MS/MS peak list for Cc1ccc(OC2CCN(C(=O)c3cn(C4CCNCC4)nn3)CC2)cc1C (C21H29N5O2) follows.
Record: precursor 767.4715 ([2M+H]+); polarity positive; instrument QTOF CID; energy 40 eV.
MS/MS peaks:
82.0653	4	C5H8N+
84.0817	9	C5H10N+
151.0874	13
153.1030	2
206.1546	32	C13H20NO+
262.1665	2	C13H20N5O+
273.1615	4
301.1660	9	C16H21N4O2+
384.2412	100	C21H30N5O2+
